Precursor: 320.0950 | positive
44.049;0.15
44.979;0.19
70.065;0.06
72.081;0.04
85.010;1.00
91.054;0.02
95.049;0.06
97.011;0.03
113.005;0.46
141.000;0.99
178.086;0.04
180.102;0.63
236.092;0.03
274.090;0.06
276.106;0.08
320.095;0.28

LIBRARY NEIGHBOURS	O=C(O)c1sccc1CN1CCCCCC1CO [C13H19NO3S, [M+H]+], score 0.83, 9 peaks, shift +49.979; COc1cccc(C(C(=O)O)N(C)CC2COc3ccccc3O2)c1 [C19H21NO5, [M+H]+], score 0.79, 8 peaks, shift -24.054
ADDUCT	[M+H]+
FORMULA	C16H17NO4S
PRECURSOR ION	C16H18NO4S+
FRAGMENTS	180.102 C10H14NO2+, 141.000 C6H5O2S+, 113.005 C5H5OS+, 85.010 C4H5S+, 44.049 C2H6N+
SMILES	CN(CC1COc2ccccc2O1)C(C(=O)O)c1ccsc1
INSTRUMENT	Orbitrap ID-X, MSn scans merged into one pseudo-MS2
COLLISION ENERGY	stepped or merged NCE 20/30/40/60
